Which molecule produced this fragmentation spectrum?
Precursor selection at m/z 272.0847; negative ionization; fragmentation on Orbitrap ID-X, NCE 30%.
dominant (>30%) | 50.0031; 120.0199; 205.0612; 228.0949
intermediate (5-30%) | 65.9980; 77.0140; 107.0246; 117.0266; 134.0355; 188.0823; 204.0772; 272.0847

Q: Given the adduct [M-H]-, what is the neutral mass? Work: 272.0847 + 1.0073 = 273.0920 Da.
With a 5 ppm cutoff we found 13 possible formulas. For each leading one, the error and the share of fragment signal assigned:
C9H15F4N3S -1.1 ppm, 32%
C11H13F2N3O3 -1.9 ppm, 100%
C14H12FN3O2 +2.3 ppm, 65%
C12H17FNO3P -3.8 ppm, 24%
C13H17ClFNO2 -4.4 ppm, 24%
m/z 205.0612 is explained by C11H13F2N3O3 as C10H9N2O3-; no subformula of C14H12FN3O2 matches it.
Fragment-based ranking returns C11H13F2N3O3; error = -1.9 ppm, RDBE = 6.
Assign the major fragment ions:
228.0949 C10H12F2N3O-, loss of carbon dioxide (CO2)
205.0612 C10H9N2O3-, loss of CH3F2N
204.0772 C10H10N3O2-, loss of CH2F2O
188.0823 C10H10N3O-, loss of CH2F2O2
134.0355 C6H4N3O-, loss of C5H8F2O2
120.0199 C5H2N3O-, loss of C6H10F2O2
50.0031 C3N-, loss of C8H12F2N2O3
Parts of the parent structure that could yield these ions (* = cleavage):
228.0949 *C1CCCN(C(=O)c2cnn(C(F)F)c2)C1
204.0772 *C(=O)C1CCCN(C(=O)c2cnn(*)c2)C1
Correct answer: O=C(O)C1CCCN(C(=O)c2cnn(C(F)F)c2)C1 with formula C11H13F2N3O3
